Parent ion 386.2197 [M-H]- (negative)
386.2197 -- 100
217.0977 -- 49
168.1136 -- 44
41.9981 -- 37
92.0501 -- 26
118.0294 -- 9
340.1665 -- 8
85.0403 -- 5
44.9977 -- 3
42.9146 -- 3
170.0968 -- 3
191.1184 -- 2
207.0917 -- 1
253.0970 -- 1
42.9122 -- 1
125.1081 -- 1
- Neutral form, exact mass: 387.2270
- Formula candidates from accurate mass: C20H29N5O3 (-0.2 ppm), C20H37NO2S2 (+1.0 ppm), C13H35ClN7O2P (-2.2 ppm), C15H29F4N5O2 (+3.2 ppm); 23 CHNOPSFCl formulas within 5 ppm
- MolecularFormula: C20H29N5O3
- Assign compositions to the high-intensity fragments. 217.0977 C12H13N2O2-; 168.1136 C8H14N3O-; 118.0294 C7H4NO-; 92.0501 C6H6N-; 41.9981 CNO-
- Are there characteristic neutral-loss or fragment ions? 41.9981 = cyanate
- Give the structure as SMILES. CC(C)(C)NC(=O)c1cccc(NC(=O)N2CCC(N3CCNC3=O)CC2)c1
- Which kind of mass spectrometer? Orbitrap ID-X
- Collision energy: stepped or merged NCE 20/30/45/60
